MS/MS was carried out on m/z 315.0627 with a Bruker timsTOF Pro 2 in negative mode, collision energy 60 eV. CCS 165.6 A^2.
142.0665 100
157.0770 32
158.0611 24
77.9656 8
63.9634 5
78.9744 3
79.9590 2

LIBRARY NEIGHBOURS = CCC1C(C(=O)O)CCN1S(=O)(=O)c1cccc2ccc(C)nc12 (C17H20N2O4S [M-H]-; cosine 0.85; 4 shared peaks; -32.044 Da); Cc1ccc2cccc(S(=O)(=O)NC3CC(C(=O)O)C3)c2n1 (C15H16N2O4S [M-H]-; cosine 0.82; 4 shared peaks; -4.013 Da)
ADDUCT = [M-H]-
CANDIDATE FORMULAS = C13H14F2N2O3S (+2.1 ppm), C11H16F3O5P (+3.9 ppm), C7H15Cl2FN8O (-9.5 ppm), C11H8N8O4 (+9.9 ppm); 73 CHNOPSFCl formulas within 10 ppm
FORMULA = C13H14F2N2O3S
RDBE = 7
SMILES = Cc1ccc(S(=O)(=O)NCC(F)(F)CO)c2cccnc12
